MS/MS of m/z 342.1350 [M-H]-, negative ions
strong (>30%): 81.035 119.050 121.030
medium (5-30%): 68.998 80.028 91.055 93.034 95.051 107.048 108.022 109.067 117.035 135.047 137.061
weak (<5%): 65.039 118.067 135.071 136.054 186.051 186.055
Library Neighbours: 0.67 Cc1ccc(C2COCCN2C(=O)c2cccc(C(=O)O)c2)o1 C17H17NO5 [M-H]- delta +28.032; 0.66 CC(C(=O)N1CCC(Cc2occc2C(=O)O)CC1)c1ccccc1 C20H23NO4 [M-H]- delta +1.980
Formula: C19H21NO5
Precursor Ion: C19H20NO5-
Smiles: CCc1ccc(C2COCCN2C(=O)Cc2cccc(C(=O)O)c2)o1
Instrument: Bruker timsTOF Pro 2
Collision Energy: 60 eV
Ccs: 187.1
